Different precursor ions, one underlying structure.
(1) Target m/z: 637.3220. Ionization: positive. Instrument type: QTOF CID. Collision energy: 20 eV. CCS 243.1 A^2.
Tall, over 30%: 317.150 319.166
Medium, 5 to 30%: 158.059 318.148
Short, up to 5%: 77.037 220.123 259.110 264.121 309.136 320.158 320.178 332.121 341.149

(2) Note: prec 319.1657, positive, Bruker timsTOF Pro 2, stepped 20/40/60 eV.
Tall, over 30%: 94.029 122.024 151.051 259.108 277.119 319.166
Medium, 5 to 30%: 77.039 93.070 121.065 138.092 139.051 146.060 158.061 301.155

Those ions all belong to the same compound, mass 318.1574 from 637.3220 as [2M+H]+, 318.1584 from 319.1657 as [M+H]+.
FORMULA: C17H22N2O4
FRAGMENTS: from the [M+H]+ precursor, 277.119 C14H17N2O4+; 259.108 C14H15N2O3+; 151.051 C7H7N2O2+; 122.024 C6H4NO2+; 94.029 C5H4NO+
SMILES: CC(C)Oc1cccnc1C(=O)N1CCC2(CC1)CC2C(=O)O
